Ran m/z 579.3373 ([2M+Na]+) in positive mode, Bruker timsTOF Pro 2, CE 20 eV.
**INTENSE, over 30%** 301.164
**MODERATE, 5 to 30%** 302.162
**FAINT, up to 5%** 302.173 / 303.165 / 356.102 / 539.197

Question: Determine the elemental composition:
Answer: C14H22N4O2
Question: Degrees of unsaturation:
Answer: 6
